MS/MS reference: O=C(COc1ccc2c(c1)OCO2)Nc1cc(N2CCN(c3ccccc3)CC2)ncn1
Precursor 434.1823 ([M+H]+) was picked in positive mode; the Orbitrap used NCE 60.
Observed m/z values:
> 30 %: 165.0772 [C7H9N4O+] 137.0821 [C6H9N4+] 123.0664 [C5H7N4+]
5–30 %: 256.1557 [C14H18N5+] 240.1246 [C13H14N5+] 177.0773 [C8H9N4O+] 144.0808 [C10H10N+] 132.0807 [C9H10N+]
